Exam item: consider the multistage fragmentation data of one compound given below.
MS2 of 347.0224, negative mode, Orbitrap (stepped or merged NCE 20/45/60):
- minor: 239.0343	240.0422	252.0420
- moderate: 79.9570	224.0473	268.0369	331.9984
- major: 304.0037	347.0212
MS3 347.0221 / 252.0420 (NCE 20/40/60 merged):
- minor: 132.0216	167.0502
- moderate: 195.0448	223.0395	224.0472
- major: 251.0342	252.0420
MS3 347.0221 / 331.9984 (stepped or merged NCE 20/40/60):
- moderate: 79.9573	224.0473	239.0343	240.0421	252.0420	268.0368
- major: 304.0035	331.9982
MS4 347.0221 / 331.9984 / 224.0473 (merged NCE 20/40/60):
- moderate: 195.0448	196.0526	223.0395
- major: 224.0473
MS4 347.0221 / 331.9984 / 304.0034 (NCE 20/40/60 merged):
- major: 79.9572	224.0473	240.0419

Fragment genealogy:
C16H11O7S-, minus CH3O3S gives C15H8O4-
C16H11O7S-, minus CH3 gives C15H8O7S-, minus CO4S gives C14H8O3-
C16H11O7S-, minus CH3 gives C15H8O7S-, minus CO gives C14H8O6S-
1. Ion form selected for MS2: [M-H]-
2. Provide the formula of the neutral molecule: C16H12O7S
3. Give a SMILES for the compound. c12cc(O)ccc1c(=O)c(-c1ccc(OC)c(S(=O)(=O)O)c1)co2
